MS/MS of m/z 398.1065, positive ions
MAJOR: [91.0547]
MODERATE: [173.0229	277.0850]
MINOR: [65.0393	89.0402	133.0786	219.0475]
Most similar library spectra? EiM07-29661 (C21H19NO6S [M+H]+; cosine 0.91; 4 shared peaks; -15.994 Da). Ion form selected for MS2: [M+H]+. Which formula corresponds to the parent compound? C21H19NO5S. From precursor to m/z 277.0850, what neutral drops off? C3H7NO2S. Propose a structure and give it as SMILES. c12ccccc1oc(=O)c(C(=O)N(Cc1ccccc1)C1CCS(=O)(=O)C1)c2. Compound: N-benzyl-N-(1,1-dioxo-1lambda6-thiolan-3-yl)-2-oxo-2H-chromene-3-carboxamide. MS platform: Bruker timsTOF Pro 2. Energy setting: 40 eV. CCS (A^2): 198.6.
